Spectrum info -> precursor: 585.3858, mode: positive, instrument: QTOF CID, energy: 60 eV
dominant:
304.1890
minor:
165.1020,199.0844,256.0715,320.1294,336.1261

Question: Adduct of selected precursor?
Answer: [2M+Na]+
Question: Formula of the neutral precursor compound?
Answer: C16H27NO3
Question: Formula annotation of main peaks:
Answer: 304.1890 C16H27NNaO3+
Question: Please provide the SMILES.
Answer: O=C(NC1(CO)CCOC1)C1CCCC2CCCCC21
Question: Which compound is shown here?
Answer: N-[3-(hydroxymethyl)oxolan-3-yl]-decahydronaphthalene-1-carboxamide
